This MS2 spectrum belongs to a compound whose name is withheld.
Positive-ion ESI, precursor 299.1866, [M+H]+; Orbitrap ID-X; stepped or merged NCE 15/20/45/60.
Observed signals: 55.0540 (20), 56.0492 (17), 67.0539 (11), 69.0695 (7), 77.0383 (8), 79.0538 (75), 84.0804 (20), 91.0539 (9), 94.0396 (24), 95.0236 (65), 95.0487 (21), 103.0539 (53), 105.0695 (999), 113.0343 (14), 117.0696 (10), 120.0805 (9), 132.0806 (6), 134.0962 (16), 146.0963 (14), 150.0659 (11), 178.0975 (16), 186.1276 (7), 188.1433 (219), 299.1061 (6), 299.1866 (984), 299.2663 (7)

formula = C17H22N4O
smiles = O=C(NC1CCN(CCc2ccccc2)CC1)c1ccn[nH]1
